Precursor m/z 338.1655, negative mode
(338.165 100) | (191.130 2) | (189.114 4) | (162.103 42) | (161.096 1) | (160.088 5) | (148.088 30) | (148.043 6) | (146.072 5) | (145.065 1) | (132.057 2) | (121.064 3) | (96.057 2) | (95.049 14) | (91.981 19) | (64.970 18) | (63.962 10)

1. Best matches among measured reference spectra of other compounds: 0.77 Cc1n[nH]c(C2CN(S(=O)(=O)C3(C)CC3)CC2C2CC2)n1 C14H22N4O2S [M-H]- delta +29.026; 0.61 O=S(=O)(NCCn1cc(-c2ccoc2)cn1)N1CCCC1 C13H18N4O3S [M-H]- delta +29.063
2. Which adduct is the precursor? [M-H]-
3. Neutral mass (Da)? 339.1729
4. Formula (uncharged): C15H25N5O2S
5. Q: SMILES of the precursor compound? Cc1nc(C2CN(S(=O)(=O)N3CCCCC3)CC2C2CC2)n[nH]1
6. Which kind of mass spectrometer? Orbitrap ID-X
7. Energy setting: NCE 20/45/60 merged
